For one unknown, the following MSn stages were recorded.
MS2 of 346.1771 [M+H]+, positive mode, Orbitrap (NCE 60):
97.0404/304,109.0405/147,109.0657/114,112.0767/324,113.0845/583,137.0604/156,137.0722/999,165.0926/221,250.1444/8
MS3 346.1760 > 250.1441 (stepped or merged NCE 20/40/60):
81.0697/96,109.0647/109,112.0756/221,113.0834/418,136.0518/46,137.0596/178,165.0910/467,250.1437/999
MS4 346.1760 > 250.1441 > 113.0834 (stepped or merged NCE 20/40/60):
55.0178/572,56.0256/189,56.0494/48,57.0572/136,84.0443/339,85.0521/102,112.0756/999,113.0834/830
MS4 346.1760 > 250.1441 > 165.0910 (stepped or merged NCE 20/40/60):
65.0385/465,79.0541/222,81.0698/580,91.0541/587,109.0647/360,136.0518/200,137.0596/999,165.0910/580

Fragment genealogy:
C18H24N3O4+ -(C4H4N2O)-> C14H20NO3+ -(C8H9O2)-> C6H11NO+
C18H24N3O4+ -(C4H4N2O)-> C14H20NO3+ -(C4H7NO)-> C10H13O2+
formula: C18H23N3O4
smiles: CCOc1ccc(OC(C)C(=O)NCCCn2ncccc2=O)cc1
